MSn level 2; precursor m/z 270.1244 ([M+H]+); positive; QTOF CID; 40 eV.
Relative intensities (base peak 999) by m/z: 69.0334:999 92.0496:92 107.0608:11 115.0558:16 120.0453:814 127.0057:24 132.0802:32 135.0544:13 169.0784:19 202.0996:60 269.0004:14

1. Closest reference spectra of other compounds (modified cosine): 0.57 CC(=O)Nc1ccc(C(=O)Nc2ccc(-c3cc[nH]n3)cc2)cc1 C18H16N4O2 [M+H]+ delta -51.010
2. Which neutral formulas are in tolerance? C7H17ClFN7O (+1.5 ppm), C15H15N3O2 (+2.6 ppm), C10H16ClN7 (+5.8 ppm), C10H15F4N3O (+7.4 ppm); 18 CHNOPSFCl formulas within 10 ppm
3. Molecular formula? C15H15N3O2
4. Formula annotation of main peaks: 202.0996 C11H12N3O+, 132.0802 C9H10N+, 120.0453 C7H6NO+, 92.0496 C6H6N+, 69.0334 C4H5O+
5. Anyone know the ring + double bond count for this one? 10
6. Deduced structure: O=C(Nc1ccccc1-c1nc(C2CC2)no1)C1CC1
